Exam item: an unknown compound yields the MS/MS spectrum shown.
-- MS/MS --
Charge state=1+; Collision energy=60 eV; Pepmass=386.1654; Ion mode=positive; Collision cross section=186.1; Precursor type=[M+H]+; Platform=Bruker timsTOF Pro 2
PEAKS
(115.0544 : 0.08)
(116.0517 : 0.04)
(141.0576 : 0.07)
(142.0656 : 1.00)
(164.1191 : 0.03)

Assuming [M+H]+, what neutral mass results? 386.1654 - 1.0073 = 385.1581 Da.
Tolerance 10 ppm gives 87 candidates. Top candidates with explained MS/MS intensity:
C16H24FN5O3S -0.7 ppm, 100%
C14H18F3N9O -1.3 ppm, 100%
C19H23N5O2S +2.3 ppm, 100%
C24H20FN3O -2.4 ppm, 100%
C14H24ClN9S +4.5 ppm, 100%
The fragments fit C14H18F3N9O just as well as C19H23N5O2S, but the true formula is C19H23N5O2S (+2.3 ppm, RDBE 11).
Product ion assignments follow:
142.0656 C10H8N+, loss of C9H16N4O2S
141.0576 C10H7N+, loss of C9H17N4O2S
Rough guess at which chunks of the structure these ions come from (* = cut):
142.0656 *Cc1cccc2cccnc12
141.0576 *Cc1cccc2cccnc12
What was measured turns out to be CC(C)c1nc2n(n1)CCCC2NS(=O)(=O)Cc1cccc2cccnc12, i.e. C19H23N5O2S.
